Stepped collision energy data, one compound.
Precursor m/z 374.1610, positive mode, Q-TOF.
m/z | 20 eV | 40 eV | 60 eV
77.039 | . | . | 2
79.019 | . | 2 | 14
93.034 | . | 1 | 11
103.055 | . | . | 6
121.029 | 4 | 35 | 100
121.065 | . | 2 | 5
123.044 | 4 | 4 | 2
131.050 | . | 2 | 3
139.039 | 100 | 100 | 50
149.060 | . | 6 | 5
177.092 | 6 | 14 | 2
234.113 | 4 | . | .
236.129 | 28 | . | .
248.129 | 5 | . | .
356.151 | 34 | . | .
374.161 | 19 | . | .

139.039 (C7H7O3+) rules the low-energy spectrum, and 121.029 (C7H5O2+) rules the high-energy one.
Q: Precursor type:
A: [M+H]+
Q: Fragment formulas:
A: 356.151 C20H22NO5+, 236.129 C13H18NO3+, 177.092 C11H13O2+, 139.039 C7H7O3+, 121.029 C7H5O2+, 93.034 C6H5O+, 79.019 C5H3O+
Q: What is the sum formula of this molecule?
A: C20H23NO6
Q: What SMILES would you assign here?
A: CCOc1cccc2c1OCC(C(=O)N(C)Cc1cc(C(=O)O)c(C)o1)C2
